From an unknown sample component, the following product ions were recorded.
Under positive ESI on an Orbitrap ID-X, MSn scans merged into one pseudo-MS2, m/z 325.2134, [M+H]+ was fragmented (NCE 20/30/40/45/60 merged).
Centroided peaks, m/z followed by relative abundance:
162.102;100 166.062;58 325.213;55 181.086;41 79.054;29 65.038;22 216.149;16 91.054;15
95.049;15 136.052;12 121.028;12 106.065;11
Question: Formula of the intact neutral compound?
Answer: C18H24N6
Question: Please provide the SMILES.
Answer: c1nc(C)cc(NC2CCN(c3ncnc4c3CCCC4)CC2)n1
